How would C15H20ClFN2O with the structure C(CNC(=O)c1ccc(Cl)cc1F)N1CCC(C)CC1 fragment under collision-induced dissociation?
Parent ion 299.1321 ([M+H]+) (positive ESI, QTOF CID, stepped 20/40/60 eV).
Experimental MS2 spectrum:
156.986; 100 = C7H3ClFO+ / 200.028; 70 = C9H8ClFNO+ / 299.133; 53 = C15H21ClFN2O+ / 128.991; 21 = C6H3ClF+ / 100.113; 11 = C6H14N+ / 126.129; 3 = C8H16N+
108.985; 3
CCS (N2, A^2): 169.3
